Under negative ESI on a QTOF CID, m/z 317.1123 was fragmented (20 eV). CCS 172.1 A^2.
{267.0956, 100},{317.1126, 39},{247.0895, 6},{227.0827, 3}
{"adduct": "[M-H]-", "candidate_formulas": "C14H17F3N2O3 (+1.4 ppm), C12H14N8O3 (+2.2 ppm), C11H24ClFN2O3S (+4.9 ppm), C14H20F2N2O2S (-5.6 ppm), C15H24FO2PS (-7.2 ppm); 57 CHNOPSFCl formulas within 10 ppm", "formula": "C14H17F3N2O3", "fragments": "267.0956 C13H13F2N2O2-", "smiles": "Cc1cc(=O)[nH]cc1C(=O)N1CCC(CO)(C(F)(F)F)CC1"}
